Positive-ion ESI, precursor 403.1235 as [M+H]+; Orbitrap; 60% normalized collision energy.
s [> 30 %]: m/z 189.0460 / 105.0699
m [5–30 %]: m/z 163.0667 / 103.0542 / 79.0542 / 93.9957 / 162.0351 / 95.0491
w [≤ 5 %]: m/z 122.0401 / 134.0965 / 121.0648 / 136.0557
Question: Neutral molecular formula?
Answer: C19H19FN4O3S
Question: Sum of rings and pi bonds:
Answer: 12
Question: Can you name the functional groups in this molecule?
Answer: amide, sulfonamide, benzene ring, pyrazole, aryl fluoride
Question: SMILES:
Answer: CNS(=O)(=O)c1cccc(C(C)NC(=O)c2cn[nH]c2-c2ccccc2F)c1
